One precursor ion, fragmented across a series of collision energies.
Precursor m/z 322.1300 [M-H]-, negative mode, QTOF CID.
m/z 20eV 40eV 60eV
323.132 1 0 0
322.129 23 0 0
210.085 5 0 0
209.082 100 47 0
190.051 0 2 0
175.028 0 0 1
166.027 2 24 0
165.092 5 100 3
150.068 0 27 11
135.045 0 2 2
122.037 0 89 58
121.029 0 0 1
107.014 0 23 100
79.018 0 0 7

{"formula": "C16H21NO6", "smiles": "c1cc(C(=O)N2CCOCC2C(=O)O)cc(OC)c1OC(C)C"}
